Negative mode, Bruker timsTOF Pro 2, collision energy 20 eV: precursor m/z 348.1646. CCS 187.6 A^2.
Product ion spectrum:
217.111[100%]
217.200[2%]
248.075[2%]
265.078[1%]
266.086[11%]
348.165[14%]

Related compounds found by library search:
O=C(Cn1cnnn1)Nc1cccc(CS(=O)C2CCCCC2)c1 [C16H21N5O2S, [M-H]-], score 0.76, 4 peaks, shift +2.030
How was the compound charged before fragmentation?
[M-H]-
Candidate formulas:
C19H27NO3S (+2.0 ppm), C11H23F4N5O3 (-5.2 ppm), C10H26F2N5O4P (+8.1 ppm); 39 CHNOPSFCl formulas within 10 ppm
Based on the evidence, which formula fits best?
C19H27NO3S
How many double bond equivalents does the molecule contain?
7
Name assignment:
N-{3-[(cyclohexanesulfinyl)methyl]phenyl}-2-(cyclopropylmethoxy)acetamide
In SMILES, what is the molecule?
O=C(COCC1CC1)Nc1cccc(CS(=O)C2CCCCC2)c1
